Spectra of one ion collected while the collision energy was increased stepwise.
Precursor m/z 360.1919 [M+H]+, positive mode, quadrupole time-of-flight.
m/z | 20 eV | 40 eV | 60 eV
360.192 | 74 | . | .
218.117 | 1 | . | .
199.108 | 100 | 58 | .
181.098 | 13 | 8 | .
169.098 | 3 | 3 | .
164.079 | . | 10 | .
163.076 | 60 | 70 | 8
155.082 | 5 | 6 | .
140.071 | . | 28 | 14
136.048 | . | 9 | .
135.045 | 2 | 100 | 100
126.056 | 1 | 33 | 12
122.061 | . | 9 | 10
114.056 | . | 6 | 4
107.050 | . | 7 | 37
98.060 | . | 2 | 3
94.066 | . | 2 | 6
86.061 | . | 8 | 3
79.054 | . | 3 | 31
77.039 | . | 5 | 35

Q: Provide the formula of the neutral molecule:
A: C19H25N3O4
Q: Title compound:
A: 1-[1-(4-ethoxy-3-methylbenzoyl)azetidin-3-yl]-N-methyl-5-oxopyrrolidine-3-carboxamide
Q: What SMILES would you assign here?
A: CCOc1ccc(C(=O)N2CC(N3CC(C(=O)NC)CC3=O)C2)cc1C
